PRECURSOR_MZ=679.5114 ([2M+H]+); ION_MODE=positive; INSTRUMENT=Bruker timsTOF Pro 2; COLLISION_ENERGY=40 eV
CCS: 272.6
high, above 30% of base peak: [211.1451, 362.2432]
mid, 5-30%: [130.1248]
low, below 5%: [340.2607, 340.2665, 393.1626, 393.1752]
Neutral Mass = 339.2522
Formula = C18H33N3O3
Precursor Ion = C36H67N6O6+
Fragments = 211.1451 C11H19N2O2+
Name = N-{3-[(propan-2-yl)carbamoyl]cyclohexyl}-2-propylmorpholine-4-carboxamide
Smiles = C1(NC(=O)N2CCOC(CCC)C2)CCCC(C(=O)NC(C)C)C1
